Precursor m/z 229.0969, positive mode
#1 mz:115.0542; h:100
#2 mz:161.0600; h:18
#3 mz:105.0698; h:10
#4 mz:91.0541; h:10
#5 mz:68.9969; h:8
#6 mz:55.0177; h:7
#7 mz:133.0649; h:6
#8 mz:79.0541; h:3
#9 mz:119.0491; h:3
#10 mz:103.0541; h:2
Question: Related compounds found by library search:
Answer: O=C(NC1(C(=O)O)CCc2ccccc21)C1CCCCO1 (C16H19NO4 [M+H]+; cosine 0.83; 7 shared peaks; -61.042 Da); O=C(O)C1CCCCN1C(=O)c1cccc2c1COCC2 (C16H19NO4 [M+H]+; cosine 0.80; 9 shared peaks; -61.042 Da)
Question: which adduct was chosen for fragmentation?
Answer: [M+H]+
Question: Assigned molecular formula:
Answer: C13H12N2O2
Question: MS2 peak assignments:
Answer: 161.0600 C10H9O2+, 133.0649 C9H9O+, 115.0542 C9H7+, 105.0698 C8H9+, 91.0541 C7H7+, 79.0541 C6H7+, 68.9969 C3HO2+, 55.0177 C3H3O+
Question: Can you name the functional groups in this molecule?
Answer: carboxylic acid, benzene ring, imidazole
Question: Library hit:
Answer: ozagrel
Question: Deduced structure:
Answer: O=C(O)C=Cc1ccc(Cn2ccnc2)cc1
Question: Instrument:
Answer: Orbitrap ID-X
Question: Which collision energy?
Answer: NCE 60%
